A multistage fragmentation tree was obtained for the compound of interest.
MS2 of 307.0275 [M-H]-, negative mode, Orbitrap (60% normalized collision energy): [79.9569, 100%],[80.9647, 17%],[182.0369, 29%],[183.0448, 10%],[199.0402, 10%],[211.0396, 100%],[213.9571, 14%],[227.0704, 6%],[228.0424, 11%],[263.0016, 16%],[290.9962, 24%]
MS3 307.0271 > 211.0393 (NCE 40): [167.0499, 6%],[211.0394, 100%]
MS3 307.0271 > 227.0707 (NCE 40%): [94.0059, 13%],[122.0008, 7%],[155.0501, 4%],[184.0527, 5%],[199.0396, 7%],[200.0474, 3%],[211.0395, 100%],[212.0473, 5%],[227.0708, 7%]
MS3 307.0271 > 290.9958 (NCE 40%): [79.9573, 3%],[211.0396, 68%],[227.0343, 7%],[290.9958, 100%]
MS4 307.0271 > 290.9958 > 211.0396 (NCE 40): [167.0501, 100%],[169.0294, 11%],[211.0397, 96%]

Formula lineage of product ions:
C14H11O6S- -(CH4O3S)-> C13H7O3-
C14H11O6S- -(O3S)-> C14H11O3-
C14H11O6S- -(CH4)-> C13H7O6S- -(O3S)-> C13H7O3-
{"formula": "C14H12O6S", "name": "Sulisobenzone", "smiles": "COc1cc(O)c(C(=O)c2ccccc2)cc1S(=O)(=O)O"}
